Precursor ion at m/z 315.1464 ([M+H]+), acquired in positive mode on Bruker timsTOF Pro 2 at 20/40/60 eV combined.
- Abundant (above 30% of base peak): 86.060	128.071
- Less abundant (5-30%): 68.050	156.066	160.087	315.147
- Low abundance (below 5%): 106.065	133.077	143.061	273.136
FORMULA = C16H18N4O3
RDBE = 10
GROUPS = amide; alcohol; benzene ring; pyrrolidine; pyrazole
SMILES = CC(=O)N1CC(O)CC1C(=O)Nc1cnn(-c2ccccc2)c1
